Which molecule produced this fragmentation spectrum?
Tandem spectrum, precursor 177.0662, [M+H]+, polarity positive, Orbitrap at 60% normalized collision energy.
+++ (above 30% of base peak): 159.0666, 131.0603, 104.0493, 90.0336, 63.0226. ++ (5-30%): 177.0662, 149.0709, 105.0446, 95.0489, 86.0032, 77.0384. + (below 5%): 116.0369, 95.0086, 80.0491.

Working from [M+H]+: M = 177.0662 - 1.0073 = 176.0589 Da.
2 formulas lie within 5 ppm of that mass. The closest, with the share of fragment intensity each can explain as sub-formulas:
C9H8N2O2 +2.0 ppm, 83%
C6H9FN2O3 -4.5 ppm, 5%
Result: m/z 131.0603 explained (C8H7N2+, C9H8N2O2); not explained (C6H9FN2O3).
Formula C9H8N2O2 matches the most product ion signal (+2.0 ppm, 7 rings plus double bonds).
Major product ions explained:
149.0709 C8H9N2O+, loss of carbon monoxide (CO)
131.0603 C8H7N2+, loss of formic acid (or H2O + CO) (CH2O2)
116.0369 C7H4N2+, loss of C2H5O2
77.0384 C6H5+, loss of C3H4N2O2; phenyl
All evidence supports C9H8N2O2 with the connectivity O=C(O)c1cccc2[nH]c(C)nc12.
